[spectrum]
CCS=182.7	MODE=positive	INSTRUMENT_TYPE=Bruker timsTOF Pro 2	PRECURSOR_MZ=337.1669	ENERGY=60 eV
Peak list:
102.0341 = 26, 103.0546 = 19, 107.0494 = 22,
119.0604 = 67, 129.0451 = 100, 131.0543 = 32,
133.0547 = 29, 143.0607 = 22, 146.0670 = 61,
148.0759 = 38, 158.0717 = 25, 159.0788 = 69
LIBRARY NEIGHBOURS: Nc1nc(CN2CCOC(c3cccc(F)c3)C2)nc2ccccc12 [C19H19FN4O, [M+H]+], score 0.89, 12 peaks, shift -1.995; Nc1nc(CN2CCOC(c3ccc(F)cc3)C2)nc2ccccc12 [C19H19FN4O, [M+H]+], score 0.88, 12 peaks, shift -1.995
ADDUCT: [M+H]+
CANDIDATE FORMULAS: C19H20N4O2 (+3.0 ppm), C9H18F2N10O2 (+4.2 ppm), C17H30Cl2O2 (-7.9 ppm), C24H20N2 (-9.0 ppm), C9H24N10S2 (-9.1 ppm); 41 CHNOPSFCl formulas within 10 ppm
FORMULA: C19H20N4O2
FRAGMENTS: 158.0717 C9H8N3+, 148.0759 C9H10NO+, 143.0607 C9H7N2+, 129.0451 C8H5N2+, 102.0341 C7H4N+
SMILES: Nc1nc(CN2CCOC(c3cccc(O)c3)C2)nc2ccccc12
